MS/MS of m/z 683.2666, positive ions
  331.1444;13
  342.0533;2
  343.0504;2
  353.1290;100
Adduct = [2M+Na]+
Formula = C18H19FN2O3
Instrument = Bruker timsTOF Pro 2
Collision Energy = 20 eV
Ccs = 245.8
